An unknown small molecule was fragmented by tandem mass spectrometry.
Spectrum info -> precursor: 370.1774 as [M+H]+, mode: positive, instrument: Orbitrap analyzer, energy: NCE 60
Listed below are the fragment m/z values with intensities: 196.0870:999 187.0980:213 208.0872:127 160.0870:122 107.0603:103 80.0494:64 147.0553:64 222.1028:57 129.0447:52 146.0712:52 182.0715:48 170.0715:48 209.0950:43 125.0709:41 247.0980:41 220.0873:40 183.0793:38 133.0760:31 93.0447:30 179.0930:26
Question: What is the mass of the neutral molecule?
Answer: 369.1702
Question: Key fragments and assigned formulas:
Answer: 208.0872 C13H10N3+; 196.0870 C12H10N3+; 187.0980 C10H11N4+
Question: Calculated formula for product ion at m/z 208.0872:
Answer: C13H10N3+
Question: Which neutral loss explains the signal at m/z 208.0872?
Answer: C8H10N4
Question: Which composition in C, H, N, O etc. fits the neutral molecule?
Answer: C21H19N7
Question: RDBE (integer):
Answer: 16
Question: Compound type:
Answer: Diazanaphthalenes / Naphthyridines
Question: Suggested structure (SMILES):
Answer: Cc1ncc(C)n2nc(C3CC3c3nc4c5cccnc5ccn4c3C)nc12
